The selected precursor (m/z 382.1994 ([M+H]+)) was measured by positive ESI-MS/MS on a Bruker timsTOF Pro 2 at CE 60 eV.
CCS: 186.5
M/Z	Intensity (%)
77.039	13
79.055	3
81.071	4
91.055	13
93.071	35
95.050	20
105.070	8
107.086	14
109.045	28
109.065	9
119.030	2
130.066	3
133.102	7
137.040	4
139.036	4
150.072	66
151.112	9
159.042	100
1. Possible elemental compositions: C21H26F3NO2 (+1.5 ppm), C14H23F4N7O (+5.5 ppm), C19H28FN3O2S (+9.2 ppm); 56 CHNOPSFCl formulas within 10 ppm
2. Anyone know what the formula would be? C21H26F3NO2
3. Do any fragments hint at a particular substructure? 91.055 = benzyl/tropylium
4. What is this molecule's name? 2-(3-hydroxyadamantan-1-yl)-N-methyl-N-{[2-(trifluoromethyl)phenyl]methyl}acetamide
5. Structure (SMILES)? c1ccc(C(F)(F)F)c(CN(C)C(=O)CC23CC4CC(CC(O)(C4)C2)C3)c1
